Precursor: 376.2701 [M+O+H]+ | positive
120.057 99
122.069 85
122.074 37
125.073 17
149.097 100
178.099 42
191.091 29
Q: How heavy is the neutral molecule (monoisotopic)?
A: 359.2685
Q: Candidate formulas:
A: C20H33N5O (-1.7 ppm), C15H33F4N5 (+1.9 ppm), C19H37NO5 (+2.0 ppm); 10 CHNOPSFCl formulas within 10 ppm
Q: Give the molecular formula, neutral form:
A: C20H33N5O
Q: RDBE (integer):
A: 7
Q: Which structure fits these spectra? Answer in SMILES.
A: CCCCC1CCC(NC(=O)N2CCCN(c3cccnn3)CC2)CC1
Q: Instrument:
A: Bruker timsTOF Pro 2
Q: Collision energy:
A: 60 eV
Q: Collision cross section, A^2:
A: 200.9
